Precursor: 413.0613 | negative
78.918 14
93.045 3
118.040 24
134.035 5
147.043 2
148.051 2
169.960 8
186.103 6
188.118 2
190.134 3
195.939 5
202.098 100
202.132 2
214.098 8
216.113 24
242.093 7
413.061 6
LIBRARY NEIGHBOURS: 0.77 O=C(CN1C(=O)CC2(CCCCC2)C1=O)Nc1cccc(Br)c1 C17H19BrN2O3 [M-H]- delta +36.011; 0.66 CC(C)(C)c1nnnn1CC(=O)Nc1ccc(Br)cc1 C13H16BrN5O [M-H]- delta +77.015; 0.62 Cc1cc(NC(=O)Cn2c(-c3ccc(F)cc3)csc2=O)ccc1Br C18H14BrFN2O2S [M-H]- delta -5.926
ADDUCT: [M-H]-
FORMULA: C19H19BrN4O2
PRECURSOR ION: C19H18BrN4O2-
NAME: N-(4-BROMOPHENYL)-2-{3-CYCLOPENTYL-2-OXO-1H,2H,3H-IMIDAZO[4,5-B]PYRIDIN-1-YL}ACETAMIDE
SMILES: O=C(Cn1c(=O)n(C2CCCC2)c2ncccc21)Nc1ccc(Br)cc1
INSTRUMENT: Orbitrap ID-X
COLLISION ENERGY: NCE 45%
